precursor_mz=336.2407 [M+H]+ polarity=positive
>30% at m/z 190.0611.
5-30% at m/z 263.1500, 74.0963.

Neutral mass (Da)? 335.2321. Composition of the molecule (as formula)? C17H29N5O2. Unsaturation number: 6. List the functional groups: urea, pyridine. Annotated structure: CCN(CC)C(=O)Nc1cc(NC(=O)N(CC)CC)c(C)nc1C. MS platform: Orbitrap ID-X. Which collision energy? 30% (normalized).
